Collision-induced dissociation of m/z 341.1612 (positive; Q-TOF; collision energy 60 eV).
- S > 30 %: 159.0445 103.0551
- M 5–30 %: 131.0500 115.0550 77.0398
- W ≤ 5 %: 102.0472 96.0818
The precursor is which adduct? [M+H]+
Q: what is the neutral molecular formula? C18H20N4O3
Connectivity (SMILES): Cc1c(C(=O)N2CCCC(O)(Cn3ccnn3)C2)oc2ccccc12
